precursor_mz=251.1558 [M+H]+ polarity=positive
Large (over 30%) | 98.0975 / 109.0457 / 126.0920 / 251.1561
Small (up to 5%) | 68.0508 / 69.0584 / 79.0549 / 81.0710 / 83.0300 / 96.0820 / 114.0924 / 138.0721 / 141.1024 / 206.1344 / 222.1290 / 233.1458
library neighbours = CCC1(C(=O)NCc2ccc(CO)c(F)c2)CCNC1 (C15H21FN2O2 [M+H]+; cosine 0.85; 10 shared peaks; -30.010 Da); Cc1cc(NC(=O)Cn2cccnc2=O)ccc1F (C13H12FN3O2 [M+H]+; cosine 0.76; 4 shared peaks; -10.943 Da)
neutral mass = 250.1481
formula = C14H19FN2O
smiles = CCC1(C(=O)NCc2ccc(F)cc2)CCNC1
instrument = Bruker timsTOF Pro 2
collision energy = 20/40/60 eV combined
ccs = 162.9
